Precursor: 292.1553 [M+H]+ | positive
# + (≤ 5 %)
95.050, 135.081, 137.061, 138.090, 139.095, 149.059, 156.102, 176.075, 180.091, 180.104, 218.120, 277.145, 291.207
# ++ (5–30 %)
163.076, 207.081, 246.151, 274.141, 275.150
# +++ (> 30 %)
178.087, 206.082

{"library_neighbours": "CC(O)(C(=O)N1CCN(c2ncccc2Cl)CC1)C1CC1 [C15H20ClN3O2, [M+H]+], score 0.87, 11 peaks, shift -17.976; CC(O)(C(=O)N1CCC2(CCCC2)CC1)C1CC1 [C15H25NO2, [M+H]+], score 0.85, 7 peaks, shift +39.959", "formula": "C16H21NO4", "precursor_ion": "C16H22NO4+", "groups": "amide; alcohol; methoxy; benzene ring", "smiles": "COc1ccc2c(c1)OCCN(C(=O)C(C)(O)C1CC1)C2", "instrument": "Bruker timsTOF Pro 2", "collision_energy": "20 eV", "ccs": "165.8"}
